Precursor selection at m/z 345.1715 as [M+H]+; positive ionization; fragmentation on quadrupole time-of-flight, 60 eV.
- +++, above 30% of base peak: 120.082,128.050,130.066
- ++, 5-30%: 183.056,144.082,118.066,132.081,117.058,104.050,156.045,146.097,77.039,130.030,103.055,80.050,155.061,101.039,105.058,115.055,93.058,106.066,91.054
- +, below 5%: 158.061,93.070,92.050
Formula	C21H20N4O
Fragments	183.056 C11H7N2O+; 144.082 C10H10N+; 130.066 C9H8N+; 128.050 C9H6N+; 120.082 C8H10N+
Smiles	c1cc(C2CCCN(C(=O)c3cncnc3-c3ccccc3)C2)ccn1
